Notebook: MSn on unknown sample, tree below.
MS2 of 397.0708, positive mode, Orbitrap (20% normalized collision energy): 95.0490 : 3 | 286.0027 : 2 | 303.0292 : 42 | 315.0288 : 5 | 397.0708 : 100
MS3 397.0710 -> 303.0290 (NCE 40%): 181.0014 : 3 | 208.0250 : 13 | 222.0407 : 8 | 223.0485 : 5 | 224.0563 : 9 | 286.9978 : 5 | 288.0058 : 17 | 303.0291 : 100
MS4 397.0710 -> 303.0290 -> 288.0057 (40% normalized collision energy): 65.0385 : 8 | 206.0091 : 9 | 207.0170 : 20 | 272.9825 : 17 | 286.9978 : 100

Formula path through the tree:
C17H21N2O3S3+ -(C6H6O)-> C11H15N2O2S3+ -(CH3)-> C10H12N2O2S3+
Adduct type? [M+H]+
From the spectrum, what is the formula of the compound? C17H20N2O3S3
SMILES: Cc1ccc(CNS(=O)(=O)c2cc(-c3nc(C(C)(C)C)cs3)cs2)o1
